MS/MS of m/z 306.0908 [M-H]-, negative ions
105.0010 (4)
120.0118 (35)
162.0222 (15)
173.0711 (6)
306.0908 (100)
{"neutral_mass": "307.0991", "formula": "C14H17N3O3S", "precursor_ion": "C14H16N3O3S-", "smiles": "O=S(=O)(NCC(O)c1ccc(-n2cccn2)cc1)C1CC1", "instrument": "Orbitrap ID-X", "collision_energy": "NCE 20"}
